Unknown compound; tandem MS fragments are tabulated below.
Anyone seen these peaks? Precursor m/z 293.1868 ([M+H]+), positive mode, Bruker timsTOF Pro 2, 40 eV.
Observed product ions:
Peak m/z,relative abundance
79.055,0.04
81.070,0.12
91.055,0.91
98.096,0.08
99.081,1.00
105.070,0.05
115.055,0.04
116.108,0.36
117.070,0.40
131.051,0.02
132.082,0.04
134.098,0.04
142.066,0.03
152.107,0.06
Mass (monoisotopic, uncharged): 292.1787. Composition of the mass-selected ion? C16H25N2O3+. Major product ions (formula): 152.107 C9H14NO+, 117.070 C9H9+, 116.108 C6H14NO+, 105.070 C8H9+, 99.081 C6H11O+, 98.096 C6H12N+, 91.055 C7H7+, 81.070 C6H9+. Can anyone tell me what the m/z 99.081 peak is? C6H11O+. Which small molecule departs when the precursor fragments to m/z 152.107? C7H11NO2. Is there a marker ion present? 91.055 = benzyl/tropylium. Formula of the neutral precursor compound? C16H24N2O3. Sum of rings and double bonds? 6. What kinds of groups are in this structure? alcohol, urea, benzene ring. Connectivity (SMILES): C(=O)(NC(CO)Cc1ccccc1)NC(C)C1CCCO1.
